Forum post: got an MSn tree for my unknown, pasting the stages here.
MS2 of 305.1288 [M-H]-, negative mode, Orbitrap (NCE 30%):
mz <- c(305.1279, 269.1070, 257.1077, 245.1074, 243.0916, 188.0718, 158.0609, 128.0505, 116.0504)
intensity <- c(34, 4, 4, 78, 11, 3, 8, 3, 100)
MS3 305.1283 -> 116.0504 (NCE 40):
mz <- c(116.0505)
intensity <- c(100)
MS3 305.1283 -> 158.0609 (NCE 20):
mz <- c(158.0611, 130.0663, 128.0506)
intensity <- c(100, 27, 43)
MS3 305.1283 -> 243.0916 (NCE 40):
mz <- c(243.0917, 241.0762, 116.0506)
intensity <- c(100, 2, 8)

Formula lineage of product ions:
C19H17N2O2- -(C11H11NO2)-> C8H6N-
C19H17N2O2- -(C9H9NO)-> C10H8NO-
C19H17N2O2- -(C2H6O2)-> C17H11N2-
Q: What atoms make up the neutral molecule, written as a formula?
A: C19H18N2O2
Q: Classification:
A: Indoles and derivatives / Indoles
Q: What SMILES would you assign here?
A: OCC(O)C(c1c[nH]c2ccccc12)c1c[nH]c2ccccc12
Q: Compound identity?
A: Fusarindole B
